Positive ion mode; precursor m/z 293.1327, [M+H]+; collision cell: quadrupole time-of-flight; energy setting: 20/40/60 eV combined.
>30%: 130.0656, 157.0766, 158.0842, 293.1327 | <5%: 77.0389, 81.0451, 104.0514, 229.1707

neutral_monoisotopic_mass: 292.1245. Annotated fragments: 158.0842 C10H10N2+, 157.0766 C10H9N2+, 81.0451 C4H5N2+, 77.0389 C6H5+. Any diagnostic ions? 77.0389 = phenyl. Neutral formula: C15H20N2O2S. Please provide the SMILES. c1c(CS(=O)(=O)CCC(C)C)cnn1-c1ccccc1.
